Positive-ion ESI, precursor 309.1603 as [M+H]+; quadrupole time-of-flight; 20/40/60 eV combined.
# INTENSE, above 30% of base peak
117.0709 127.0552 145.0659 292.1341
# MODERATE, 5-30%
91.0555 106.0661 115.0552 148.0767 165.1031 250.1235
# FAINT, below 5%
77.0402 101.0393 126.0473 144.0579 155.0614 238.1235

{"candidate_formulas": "C10H22FN6O2P (+1.4 ppm), C19H20N2O2 (+1.8 ppm), C14H26FO4P (-7.3 ppm), C15H26ClFO3 (-7.9 ppm), C17H19F3N2 (+9.7 ppm); 27 CHNOPSFCl formulas within 10 ppm", "formula": "C19H20N2O2", "precursor_ion": "C19H21N2O2+", "fragments": "292.1341 C19H18NO2+, 250.1235 C17H16NO+, 145.0659 C10H9O+, 127.0552 C10H7+, 117.0709 C9H9+, 115.0552 C9H7+, 106.0661 C7H8N+, 91.0555 C7H7+", "diagnostic_ions": "91.0555 = benzyl/tropylium", "rdbe": "11", "smiles": "NC(=O)CCN(C(=O)C1CC1c1ccccc1)c1ccccc1"}
